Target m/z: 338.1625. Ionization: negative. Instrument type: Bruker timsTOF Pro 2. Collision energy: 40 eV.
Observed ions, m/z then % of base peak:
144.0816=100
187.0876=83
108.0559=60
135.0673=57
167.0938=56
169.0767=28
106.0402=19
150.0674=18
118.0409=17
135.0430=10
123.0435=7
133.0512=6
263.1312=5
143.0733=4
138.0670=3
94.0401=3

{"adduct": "[M-H]-", "neutral_mass": "339.1695", "precursor_ion": "C18H20N5O2-", "formula": "C18H21N5O2", "groups": "amide, methoxy, benzene ring, indole, pyrrolidine", "smiles": "COC1CC(c2ncn[nH]2)N(C(=O)c2cc3c(C)cc(C)cc3[nH]2)C1"}
